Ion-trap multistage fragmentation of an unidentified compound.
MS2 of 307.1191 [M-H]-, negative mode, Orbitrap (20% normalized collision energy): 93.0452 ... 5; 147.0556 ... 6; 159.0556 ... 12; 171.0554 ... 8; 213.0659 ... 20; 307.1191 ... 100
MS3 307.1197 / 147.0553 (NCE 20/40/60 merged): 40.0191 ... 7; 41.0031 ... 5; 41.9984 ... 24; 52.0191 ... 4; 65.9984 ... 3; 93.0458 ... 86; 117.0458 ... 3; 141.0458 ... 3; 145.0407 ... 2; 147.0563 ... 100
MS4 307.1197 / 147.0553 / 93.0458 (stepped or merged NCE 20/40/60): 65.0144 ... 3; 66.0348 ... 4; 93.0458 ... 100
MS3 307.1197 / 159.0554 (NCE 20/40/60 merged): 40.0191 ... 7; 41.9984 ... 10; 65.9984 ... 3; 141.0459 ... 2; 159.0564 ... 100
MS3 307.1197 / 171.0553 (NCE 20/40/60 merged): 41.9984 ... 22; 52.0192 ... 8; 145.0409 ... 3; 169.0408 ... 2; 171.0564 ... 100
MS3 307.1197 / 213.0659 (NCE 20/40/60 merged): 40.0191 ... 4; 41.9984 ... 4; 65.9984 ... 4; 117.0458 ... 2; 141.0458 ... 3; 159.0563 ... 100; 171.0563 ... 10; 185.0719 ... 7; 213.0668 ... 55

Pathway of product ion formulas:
C17H15N4O2-, minus C9H8N2O gives C8H7N2O-, minus C3H2O gives C5H5N2-
C17H15N4O2-, minus C8H8N2O gives C9H7N2O-
C17H15N4O2-, minus C7H8N2O gives C10H7N2O-
C17H15N4O2-, minus C5H6N2 gives C12H9N2O2-
formula	C17H16N4O2
smiles	O=C(CCCc1nc(=O)c2ccccc2[nH]1)Nc1ccncc1
